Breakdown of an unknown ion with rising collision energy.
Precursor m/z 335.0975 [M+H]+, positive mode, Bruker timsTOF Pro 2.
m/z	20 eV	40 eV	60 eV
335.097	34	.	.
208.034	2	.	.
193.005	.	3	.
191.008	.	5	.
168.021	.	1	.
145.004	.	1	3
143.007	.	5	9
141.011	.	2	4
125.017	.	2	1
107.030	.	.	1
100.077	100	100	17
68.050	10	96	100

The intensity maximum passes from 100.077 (C5H10NO+) at low energy to 68.050 (C4H6N+) at high energy.
FRAGMENTS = 100.077 C5H10NO+, 68.050 C4H6N+
FORMULA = C14H17ClF2N2O3
SMILES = COC1CNC(C(=O)NCc2cc(Cl)ccc2OC(F)F)C1
NAME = (2R,4R)-N-{[5-chloro-2-(difluoromethoxy)phenyl]methyl}-4-methoxypyrrolidine-2-carboxamide
